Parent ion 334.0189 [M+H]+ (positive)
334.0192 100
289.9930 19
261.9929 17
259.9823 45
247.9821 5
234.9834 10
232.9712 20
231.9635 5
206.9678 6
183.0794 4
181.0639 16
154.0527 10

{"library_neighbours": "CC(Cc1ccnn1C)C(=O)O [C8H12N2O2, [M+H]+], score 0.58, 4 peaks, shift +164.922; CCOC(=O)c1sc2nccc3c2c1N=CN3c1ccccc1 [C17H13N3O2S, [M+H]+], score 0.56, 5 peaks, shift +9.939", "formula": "C14H12BrN3O2", "fragments": "289.9930 C12H9BrN3O+, 259.9823 C11H7BrN3+, 232.9712 C10H6BrN2+", "smiles": "N#Cc1cnc2c(Br)cccc2c1N1CC(O)C(O)C1", "name": "8-bromo-4-(3,4-dihydroxypyrrolidin-1-yl)quinoline-3-carbonitrile", "instrument": "Bruker timsTOF Pro 2", "collision_energy": "stepped 20/40/60 eV", "ccs": "167.0"}
